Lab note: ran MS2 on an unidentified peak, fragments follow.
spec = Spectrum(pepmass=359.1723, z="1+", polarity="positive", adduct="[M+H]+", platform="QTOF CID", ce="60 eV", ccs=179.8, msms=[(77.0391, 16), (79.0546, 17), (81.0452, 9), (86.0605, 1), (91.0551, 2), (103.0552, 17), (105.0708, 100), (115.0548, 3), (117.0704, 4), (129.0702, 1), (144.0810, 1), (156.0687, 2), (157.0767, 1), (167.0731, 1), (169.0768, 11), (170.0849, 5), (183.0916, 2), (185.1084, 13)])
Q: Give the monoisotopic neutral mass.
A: 358.1641
Q: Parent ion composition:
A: C18H23N4O4+
Q: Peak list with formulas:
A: 185.1084 C12H13N2+, 105.0708 C8H9+, 103.0552 C8H7+, 79.0546 C6H7+, 77.0391 C6H5+
Q: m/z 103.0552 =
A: C8H7+
Q: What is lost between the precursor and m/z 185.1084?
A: C6H10N2O4
Q: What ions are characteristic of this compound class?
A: 77.0391 = phenyl
Q: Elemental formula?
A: C18H22N4O4
Q: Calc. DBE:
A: 10
Q: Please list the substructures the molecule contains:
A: carboxylic acid; urea; benzene ring; morpholine; imidazole
Q: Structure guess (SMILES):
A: O=C(O)C1CN(C(=O)NCc2nccn2CCc2ccccc2)CCO1
